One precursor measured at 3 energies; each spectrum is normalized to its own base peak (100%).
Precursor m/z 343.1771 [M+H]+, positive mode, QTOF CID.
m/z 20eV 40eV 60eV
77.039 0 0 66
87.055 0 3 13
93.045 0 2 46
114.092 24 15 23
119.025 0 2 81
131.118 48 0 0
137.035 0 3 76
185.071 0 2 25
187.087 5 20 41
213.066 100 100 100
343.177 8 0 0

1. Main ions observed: 213.066 C12H9N2O2+, 187.087 C11H11N2O+, 185.071 C11H9N2O+, 137.035 C6H5N2O2+, 131.118 C6H15N2O+, 119.025 C6H3N2O+, 114.092 C6H12NO+, 93.045 C5H5N2+
2. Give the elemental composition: C18H22N4O3
3. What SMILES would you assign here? CC(C)C(=O)NCCNC(=O)Nc1ccnc(Oc2ccccc2)c1
